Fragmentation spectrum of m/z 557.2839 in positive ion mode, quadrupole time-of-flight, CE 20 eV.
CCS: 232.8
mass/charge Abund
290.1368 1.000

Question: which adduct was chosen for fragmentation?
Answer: [2M+Na]+
Question: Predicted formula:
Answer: C14H21NO4
Question: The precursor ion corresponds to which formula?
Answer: C28H42N2NaO8+
Question: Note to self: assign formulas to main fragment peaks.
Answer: 290.1368 C14H21NNaO4+
